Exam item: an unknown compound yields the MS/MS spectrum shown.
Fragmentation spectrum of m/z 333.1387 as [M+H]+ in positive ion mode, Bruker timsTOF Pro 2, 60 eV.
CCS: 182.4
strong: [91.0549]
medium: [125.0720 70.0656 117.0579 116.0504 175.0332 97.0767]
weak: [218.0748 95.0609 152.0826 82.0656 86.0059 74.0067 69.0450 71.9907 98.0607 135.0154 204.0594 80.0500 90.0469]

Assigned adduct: [M+H]+. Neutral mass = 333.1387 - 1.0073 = 332.1314 Da.
Of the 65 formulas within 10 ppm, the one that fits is C16H20N4O2S (+2.2 ppm, RDBE 9).
Product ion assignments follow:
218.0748 C11H12N3S+, loss of C5H9NO2
175.0332 C9H7N2S+, loss of C7H14N2O2
125.0720 C6H9N2O+, loss of C10H12N2OS
97.0767 C5H9N2+, loss of C11H12N2O2S
95.0609 C5H7N2+, loss of C11H14N2O2S
91.0549 C7H7+, loss of C9H14N4O2S; benzyl/tropylium
82.0656 C5H8N+, loss of C11H13N3O2S
70.0656 C4H8N+, loss of C12H13N3O2S
Compound: 4-(5-benzyl-1,3,4-thiadiazol-2-yl)-1-(2-methoxyethyl)piperazin-2-one. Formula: C16H20N4O2S. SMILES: C1CN(c2nnc(Cc3ccccc3)s2)CC(=O)N1CCOC.
